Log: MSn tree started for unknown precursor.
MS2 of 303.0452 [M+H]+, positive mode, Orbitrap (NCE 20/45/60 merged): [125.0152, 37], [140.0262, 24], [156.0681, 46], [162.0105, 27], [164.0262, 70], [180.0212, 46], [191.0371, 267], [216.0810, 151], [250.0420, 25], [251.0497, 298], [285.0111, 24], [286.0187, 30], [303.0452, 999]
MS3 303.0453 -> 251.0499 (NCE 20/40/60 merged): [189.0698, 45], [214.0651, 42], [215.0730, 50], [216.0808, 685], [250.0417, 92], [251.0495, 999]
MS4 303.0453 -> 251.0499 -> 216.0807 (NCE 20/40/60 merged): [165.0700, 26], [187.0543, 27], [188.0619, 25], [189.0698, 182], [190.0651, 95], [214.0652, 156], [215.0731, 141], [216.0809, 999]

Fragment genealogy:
C16H13Cl2N2+ -(ClH3N)-> C16H10ClN+ -(Cl)-> C16H10N+
From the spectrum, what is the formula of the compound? C16H12Cl2N2. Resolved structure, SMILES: Nc1nc2cc(Cl)ccc2cc1Cc1ccc(Cl)cc1.
